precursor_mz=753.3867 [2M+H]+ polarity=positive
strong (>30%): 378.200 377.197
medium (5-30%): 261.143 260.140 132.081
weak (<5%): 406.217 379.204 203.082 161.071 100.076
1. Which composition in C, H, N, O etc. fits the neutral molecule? C22H24N4O2
2. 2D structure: Cc1[nH]c(=O)c(C#N)c(C)c1CCC(=O)NCCCn1ccc2ccccc21
3. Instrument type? Bruker timsTOF Pro 2
4. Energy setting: 20/40/60 eV combined
5. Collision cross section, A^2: 264.3
